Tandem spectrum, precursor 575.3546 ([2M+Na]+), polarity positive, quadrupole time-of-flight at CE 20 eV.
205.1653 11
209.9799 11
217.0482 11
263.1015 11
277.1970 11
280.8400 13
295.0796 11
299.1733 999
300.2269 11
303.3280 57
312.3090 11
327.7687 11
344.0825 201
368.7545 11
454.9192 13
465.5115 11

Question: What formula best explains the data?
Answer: C16H24N2O2
Question: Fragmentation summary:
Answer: 299.1733 C16H24N2NaO2+
